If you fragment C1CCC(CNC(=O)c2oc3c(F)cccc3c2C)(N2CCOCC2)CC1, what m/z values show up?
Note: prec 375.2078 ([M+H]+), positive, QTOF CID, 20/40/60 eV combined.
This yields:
| m/z | rel. int. | ion |
|---|---|---|
| 88.076 | 19 | C4H10NO+ |
| 95.086 | 13 | C7H11+ |
| 101.039 | 4 | C8H5+ |
| 121.045 | 5 | C8H6F+ |
| 149.040 | 2 | C9H6FO+ |
| 177.035 | 100 | C10H6FO2+ |
| 194.062 | 28 | C10H9FNO2+ |
| 206.062 | 7 | C11H9FNO2+ |
| 288.140 | 72 | C17H19FNO2+ |
| 375.208 | 68 | C21H28FN2O3+ |
Ion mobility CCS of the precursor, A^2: 189.4
